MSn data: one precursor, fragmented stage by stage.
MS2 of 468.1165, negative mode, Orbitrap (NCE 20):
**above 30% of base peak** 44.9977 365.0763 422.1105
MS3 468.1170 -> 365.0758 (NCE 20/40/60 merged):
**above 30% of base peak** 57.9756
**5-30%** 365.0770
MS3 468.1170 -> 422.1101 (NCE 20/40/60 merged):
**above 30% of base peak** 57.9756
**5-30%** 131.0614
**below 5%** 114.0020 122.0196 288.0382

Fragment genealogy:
C22H22N5O3S2- -(CH2O2)-> C21H20N5OS2-
- Which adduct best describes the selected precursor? [M+HCOO]-
- Elemental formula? C21H21N5OS2
- Can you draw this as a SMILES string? CC(=O)CSc1nnc(-c2sc3nc(C)cc(C)c3c2N)n1Cc1ccccc1
